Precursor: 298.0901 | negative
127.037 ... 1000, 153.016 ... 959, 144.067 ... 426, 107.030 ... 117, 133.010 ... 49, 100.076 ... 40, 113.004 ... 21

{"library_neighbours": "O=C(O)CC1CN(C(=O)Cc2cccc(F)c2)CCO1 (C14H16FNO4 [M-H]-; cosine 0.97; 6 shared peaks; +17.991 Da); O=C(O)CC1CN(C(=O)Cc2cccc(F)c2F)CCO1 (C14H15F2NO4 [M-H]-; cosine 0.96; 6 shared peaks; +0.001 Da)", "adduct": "[M-H]-", "neutral_mass": "299.0969", "candidate_formulas": "C14H15F2NO4 (+1.5 ppm), C11H16F3NO5 (-2.3 ppm), C14H19Cl2N3 (+5.9 ppm), C20H13NO2 (+9.2 ppm); 39 CHNOPSFCl formulas within 10 ppm", "formula": "C14H15F2NO4", "fragments": "153.016 C8H3F2O-, 144.067 C6H10NO3-, 127.037 C7H5F2-", "smiles": "O=C(O)CC1CN(C(=O)Cc2cc(F)ccc2F)CCO1", "instrument": "Bruker timsTOF Pro 2", "collision_energy": "40 eV", "ccs": "167.5"}
